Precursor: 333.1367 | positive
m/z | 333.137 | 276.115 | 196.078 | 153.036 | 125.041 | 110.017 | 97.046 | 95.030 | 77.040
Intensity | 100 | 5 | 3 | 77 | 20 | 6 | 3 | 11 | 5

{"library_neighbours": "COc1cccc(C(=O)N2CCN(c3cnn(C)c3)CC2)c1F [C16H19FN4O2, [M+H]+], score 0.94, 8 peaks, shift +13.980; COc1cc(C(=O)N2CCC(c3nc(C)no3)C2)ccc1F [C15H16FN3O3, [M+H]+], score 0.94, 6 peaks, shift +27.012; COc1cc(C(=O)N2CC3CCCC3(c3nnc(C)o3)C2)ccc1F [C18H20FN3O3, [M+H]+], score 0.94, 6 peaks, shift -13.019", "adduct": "[M+H]+", "neutral_mass": "332.1285", "formula": "C16H17FN4O3", "smiles": "COc1cc(C(=O)N2CCN(c3cnn(C)c3)C(=O)C2)ccc1F", "instrument": "Bruker timsTOF Pro 2", "collision_energy": "stepped 20/40/60 eV", "ccs": "187.2"}
